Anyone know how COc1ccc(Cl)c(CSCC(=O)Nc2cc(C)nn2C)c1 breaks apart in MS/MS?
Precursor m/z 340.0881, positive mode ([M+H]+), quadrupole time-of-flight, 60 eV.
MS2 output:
<pre>
#1 155.0263;65
#2 138.0666;100
#3 125.0158;69
#4 124.0874;16
#5 112.0874;91
#6 112.0079;15
#7 110.0716;30
#8 105.0339;6
#9 98.9999;13
#10 97.0639;48
#11 96.0681;7
#12 96.0564;9
#13 95.0607;28
#14 91.0545;26
#15 89.0392;21
#16 83.0613;6
</pre>
Ion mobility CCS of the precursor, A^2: 169.9
